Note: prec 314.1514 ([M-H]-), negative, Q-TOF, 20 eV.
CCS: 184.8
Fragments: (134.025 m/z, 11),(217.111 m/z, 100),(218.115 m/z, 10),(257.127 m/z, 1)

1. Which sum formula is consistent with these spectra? C17H21N3O3
2. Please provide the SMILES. Cc1nnc(COc2ccc(NC(=O)C3CCCCC3)cc2)o1
